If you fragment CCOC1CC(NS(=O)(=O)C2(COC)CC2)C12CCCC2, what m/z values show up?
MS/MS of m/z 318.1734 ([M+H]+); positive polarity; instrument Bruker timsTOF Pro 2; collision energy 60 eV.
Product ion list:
79.0548 [100] <C6H7+> / 77.0389 [51] <C6H5+> / 91.0546 [39] <C7H7+> / 94.0653 [20] <C6H8N+> / 81.0706 [16] <C6H9+> / 105.0700 [12] <C8H9+> / 80.0501 [9] <C5H6N+> / 95.0737 [8] <C6H9N+> / 107.0858 [7] <C8H11+> / 122.0968 [6] <C8H12N+> / 108.0815 [6] <C7H10N+> / 67.0546 [3] <C5H7+> / 103.0552 [3] <C8H7+>
CCS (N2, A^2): 168.6
